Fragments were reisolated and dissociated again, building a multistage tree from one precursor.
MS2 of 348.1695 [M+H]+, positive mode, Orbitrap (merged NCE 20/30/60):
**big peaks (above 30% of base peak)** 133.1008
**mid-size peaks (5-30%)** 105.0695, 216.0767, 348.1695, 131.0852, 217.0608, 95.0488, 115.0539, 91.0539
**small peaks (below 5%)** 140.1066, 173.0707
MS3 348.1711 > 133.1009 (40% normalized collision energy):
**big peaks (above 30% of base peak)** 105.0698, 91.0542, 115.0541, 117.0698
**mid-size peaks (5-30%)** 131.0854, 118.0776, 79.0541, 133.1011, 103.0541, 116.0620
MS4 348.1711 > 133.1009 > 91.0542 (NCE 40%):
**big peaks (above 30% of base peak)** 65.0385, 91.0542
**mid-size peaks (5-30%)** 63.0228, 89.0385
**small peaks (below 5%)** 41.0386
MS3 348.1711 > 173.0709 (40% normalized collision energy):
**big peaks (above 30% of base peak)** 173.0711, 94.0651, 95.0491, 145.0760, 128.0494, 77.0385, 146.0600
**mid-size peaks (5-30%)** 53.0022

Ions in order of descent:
C21H22N3O2+ -(C11H9N3O2)-> C10H13+ -(C3H6)-> C7H7+
C21H22N3O2+ -(C11H13NO)-> C10H9N2O+
Empirical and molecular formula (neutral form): C21H21N3O2. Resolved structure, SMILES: Cc1cc(C)cc(C(C)NC(=O)c2ccc(=O)n(-c3ccccc3)n2)c1.
